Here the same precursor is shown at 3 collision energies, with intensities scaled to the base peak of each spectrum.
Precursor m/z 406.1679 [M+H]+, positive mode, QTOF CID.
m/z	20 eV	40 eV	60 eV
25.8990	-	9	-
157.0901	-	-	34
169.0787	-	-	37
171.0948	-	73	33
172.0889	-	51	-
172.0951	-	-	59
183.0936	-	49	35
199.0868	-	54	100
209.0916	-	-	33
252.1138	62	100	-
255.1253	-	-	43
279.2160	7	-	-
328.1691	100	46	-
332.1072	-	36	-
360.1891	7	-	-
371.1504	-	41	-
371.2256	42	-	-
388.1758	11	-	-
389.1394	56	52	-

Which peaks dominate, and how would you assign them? 389.1394 C22H18FN4O2+
Empirical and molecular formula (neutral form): C22H20FN5O2
Annotated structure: NC(=O)c1cc(NC(=O)c2cn(CCC#N)nc2-c2ccc(C)c(C)c2)ccc1F
